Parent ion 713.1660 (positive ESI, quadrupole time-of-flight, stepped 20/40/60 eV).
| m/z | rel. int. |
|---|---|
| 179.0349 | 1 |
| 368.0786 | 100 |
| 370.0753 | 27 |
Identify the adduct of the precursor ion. [2M+Na]+. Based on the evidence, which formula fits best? C17H16ClN3O3. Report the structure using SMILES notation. Cc1oc(-c2ccco2)nc1CC(=O)NC(C)c1ccc(Cl)cn1.
